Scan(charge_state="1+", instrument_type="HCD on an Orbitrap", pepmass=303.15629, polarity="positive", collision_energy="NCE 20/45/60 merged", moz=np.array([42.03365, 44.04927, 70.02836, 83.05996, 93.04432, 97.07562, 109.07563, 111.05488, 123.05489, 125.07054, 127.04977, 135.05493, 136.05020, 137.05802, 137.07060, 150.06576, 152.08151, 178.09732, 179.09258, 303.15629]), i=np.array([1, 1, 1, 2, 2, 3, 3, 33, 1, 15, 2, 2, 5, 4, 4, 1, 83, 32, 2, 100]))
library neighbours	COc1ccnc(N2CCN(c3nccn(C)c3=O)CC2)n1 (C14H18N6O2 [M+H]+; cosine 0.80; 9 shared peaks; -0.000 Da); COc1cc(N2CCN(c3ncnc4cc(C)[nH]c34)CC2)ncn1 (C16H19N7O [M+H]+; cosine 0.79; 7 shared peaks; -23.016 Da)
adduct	[M+H]+
formula	C14H18N6O2
groups	methoxy, piperazine, pyrimidine
smiles	c1cnc(N2CCN(c3cc(OC)ncn3)CC2)c(=O)n1C
